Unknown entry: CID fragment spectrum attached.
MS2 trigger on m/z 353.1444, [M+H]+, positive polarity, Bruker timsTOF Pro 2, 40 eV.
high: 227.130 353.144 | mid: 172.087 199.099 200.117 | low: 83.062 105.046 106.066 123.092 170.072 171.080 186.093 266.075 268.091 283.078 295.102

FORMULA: C19H20N4OS
SMILES: Cc1cc(N2CC(C)OC(c3ccsc3)C2)nc(-c2cccnc2)n1
NAME: 2-methyl-4-[6-methyl-2-(pyridin-3-yl)pyrimidin-4-yl]-6-(thiophen-3-yl)morpholine
